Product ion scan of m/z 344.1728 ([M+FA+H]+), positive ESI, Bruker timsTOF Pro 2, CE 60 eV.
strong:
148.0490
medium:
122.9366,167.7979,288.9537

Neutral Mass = 297.1590
Formula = C16H19N5O
Smiles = O=C(NCc1ccccn1)Nc1ccc(N2CCCC2)nc1
